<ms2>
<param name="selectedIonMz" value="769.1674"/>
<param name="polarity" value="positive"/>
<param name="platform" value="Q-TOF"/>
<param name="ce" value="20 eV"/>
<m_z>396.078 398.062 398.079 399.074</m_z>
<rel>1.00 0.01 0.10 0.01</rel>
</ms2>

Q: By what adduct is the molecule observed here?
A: [2M+Na]+
Q: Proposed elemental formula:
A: C21H15N3O2S
Q: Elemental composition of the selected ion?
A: C42H30N6NaO4S2+
